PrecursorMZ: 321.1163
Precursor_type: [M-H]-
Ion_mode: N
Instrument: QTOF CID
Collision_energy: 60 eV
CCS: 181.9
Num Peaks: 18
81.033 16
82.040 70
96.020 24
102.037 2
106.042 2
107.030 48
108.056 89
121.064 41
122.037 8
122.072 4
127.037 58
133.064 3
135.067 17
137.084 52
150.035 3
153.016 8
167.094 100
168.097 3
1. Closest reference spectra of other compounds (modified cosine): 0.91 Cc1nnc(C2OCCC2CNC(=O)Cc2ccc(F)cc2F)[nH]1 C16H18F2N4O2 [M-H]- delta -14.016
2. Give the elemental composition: C15H16F2N4O2
3. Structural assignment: C1COC(c2ncn[nH]2)C1CNC(=O)Cc1cc(F)ccc1F
